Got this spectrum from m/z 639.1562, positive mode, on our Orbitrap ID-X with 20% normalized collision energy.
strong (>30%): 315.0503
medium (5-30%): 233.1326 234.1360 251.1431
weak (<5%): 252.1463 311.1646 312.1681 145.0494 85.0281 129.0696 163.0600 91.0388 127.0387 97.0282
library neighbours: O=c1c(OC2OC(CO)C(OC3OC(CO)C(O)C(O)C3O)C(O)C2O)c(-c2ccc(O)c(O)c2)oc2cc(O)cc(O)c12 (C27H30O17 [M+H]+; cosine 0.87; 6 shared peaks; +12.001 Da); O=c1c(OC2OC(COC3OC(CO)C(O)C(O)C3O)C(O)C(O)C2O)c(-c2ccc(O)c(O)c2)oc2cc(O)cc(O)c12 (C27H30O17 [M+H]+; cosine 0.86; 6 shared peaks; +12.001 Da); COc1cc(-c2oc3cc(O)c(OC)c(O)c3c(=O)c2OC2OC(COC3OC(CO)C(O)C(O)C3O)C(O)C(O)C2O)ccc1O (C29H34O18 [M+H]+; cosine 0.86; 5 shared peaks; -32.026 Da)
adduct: [M+H]+
candidate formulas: C28H30O17 (+1.0 ppm), C27H37Cl2F5O3S2 (+1.2 ppm), C25H34Cl2F6N4S2 (-2.6 ppm), C32H31ClF4O5S (-4.3 ppm); 593 CHNOPSFCl formulas within 5 ppm
formula: C28H30O17
fragments: 315.0503 C16H11O7+, 145.0494 C6H9O4+, 85.0281 C4H5O2+
smiles: O=c1c(OC2OC(CO)C(O)C(O)C2OC2OC(CO)C(O)C(O)C2O)c(-c2ccc(O)cc2)oc2cc3c(c(O)c12)OCO3
